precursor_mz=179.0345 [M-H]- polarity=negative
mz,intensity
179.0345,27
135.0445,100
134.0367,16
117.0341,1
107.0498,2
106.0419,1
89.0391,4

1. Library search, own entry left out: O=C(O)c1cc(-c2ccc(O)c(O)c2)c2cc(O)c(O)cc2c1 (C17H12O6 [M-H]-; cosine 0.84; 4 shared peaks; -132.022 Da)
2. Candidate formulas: C4H9ClN4O2 (+2.1 ppm), C9H8O4 (-2.7 ppm), C10H9FS (+4.9 ppm); 4 CHNOPSFCl formulas within 5 ppm
3. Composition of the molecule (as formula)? C9H8O4
4. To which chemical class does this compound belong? Cinnamic acids and derivatives / Hydroxycinnamic acids and derivatives
5. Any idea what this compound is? caffeic acid
6. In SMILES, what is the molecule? c1cc(C=CC(=O)O)cc(O)c1O
7. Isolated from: Vitis vinifera, Olea europaea, Actaea racemosa, Malus pumila, among others
8. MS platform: Orbitrap ID-X
9. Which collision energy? NCE 20/30/60 merged
